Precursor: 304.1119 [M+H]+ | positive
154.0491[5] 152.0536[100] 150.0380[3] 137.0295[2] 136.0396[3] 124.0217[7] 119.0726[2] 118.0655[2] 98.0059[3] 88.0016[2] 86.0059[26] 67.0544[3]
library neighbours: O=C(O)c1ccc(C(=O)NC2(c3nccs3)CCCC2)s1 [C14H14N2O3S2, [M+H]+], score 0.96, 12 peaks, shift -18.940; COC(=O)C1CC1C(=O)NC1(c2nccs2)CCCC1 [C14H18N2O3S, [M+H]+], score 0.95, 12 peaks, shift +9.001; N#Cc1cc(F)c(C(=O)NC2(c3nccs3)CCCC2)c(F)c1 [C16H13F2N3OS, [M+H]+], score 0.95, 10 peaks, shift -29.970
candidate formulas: C9H16F3N3O5 (+1.4 ppm), C15H17N3O2S (+1.6 ppm), C7H16ClF2N7O2 (+8.0 ppm), C11H23ClFNO3S (-8.2 ppm), C8H22N3O5PS (+9.4 ppm); 45 CHNOPSFCl formulas within 10 ppm
formula: C15H17N3O2S
fragments: 152.0536 C8H10NS+; 136.0396 C7H6NO2+; 124.0217 C6H6NS+; 86.0059 C3H4NS+; 67.0544 C5H7+
smiles: c1(C2(NC(=O)c3cc(C4CC4)on3)CCCC2)nccs1
instrument: Bruker timsTOF Pro 2
collision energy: 40 eV
ccs: 171.3
